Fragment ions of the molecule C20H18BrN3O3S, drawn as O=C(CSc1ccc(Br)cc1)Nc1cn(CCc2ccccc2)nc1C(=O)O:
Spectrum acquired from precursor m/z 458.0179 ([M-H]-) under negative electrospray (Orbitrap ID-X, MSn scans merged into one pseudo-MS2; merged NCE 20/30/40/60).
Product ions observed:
1) (67.0299;13) <C3H3N2->
2) (78.9187;100) <Br->
3) (82.0409;50) <C3H4N3->
4) (91.0551;11) <C7H7->
5) (94.0409;17) <C4H4N3->
6) (126.0308;11) <C4H4N3O2->
7) (186.9219;88) <C6H4BrS->
8) (200.9376;2) <C7H6BrS->
9) (226.0980;2) <C13H12N3O->
10) (226.9168;9) <C8H4BrOS->
11) (230.0929;93) <C12H12N3O2->
12) (387.0157;5)
13) (414.0261;3) <C19H17BrN3OS->
14) (458.0159;46) <C20H17BrN3O3S->
